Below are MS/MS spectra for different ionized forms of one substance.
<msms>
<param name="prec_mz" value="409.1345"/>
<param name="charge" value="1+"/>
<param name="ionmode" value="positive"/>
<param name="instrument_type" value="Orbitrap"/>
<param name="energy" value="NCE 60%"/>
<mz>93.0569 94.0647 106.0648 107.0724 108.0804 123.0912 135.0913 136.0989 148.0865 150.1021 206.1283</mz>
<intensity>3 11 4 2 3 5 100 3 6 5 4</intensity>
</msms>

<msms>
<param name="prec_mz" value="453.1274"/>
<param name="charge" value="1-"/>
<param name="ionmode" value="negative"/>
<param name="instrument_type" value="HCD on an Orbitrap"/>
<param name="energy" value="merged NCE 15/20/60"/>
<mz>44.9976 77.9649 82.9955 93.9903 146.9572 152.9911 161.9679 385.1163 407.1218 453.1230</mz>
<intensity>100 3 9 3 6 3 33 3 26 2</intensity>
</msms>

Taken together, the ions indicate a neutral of 408.1272 from 409.1345 as [M+H]+; 408.1292 from 453.1274 as [M+HCOO]-.
- Formula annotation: C18H24N4O3S2
- Assign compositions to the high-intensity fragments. from the [M+HCOO]- precursor, 407.1218 C18H23N4O3S2-, 82.9955 C4H3S-, 77.9649 NO2S-
- What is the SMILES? CN(C)c1ccc(CNC(=O)C2CCN(S(=O)(=O)c3cccs3)CC2)cn1
